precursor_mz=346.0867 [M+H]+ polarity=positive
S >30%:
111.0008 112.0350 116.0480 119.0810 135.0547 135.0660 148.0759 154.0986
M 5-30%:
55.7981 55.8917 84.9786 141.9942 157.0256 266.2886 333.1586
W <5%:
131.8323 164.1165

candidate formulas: C15H20ClNO4S (-2.1 ppm), C9H17F6N3S2 (+7.6 ppm), C8H14ClF2N7O4 (+8.8 ppm); 92 CHNOPSFCl formulas within 10 ppm
formula: C15H20ClNO4S
precursor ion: C15H21ClNO4S+
fragments: 154.0986 C9H14O2+; 111.0008 C6H4Cl+
rdbe: 6
groups: carboxylic acid; sulfonamide; benzene ring; piperidine; aryl chloride
smiles: O=C(O)CCCC1CCCCN1S(=O)(=O)c1ccc(Cl)cc1
instrument: Bruker timsTOF Pro 2
collision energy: 60 eV
ccs: 183.2
